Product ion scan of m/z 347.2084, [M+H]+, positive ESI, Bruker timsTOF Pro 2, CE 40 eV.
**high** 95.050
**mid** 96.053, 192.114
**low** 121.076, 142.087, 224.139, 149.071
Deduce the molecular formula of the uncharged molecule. C18H26N4O3
Translate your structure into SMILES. COCCN1C(=O)CC(CNCc2occc2C)C1c1cnn(C)c1
